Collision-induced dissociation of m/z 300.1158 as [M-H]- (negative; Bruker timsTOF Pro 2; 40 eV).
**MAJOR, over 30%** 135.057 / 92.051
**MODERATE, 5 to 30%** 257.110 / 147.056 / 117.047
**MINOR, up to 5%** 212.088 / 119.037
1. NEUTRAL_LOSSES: CHNO (isocyanic acid) to 257.110
2. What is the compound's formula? C16H16FN3O2
3. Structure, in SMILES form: NC(=O)Nc1ccc(C(=O)NCCc2ccc(F)cc2)cc1
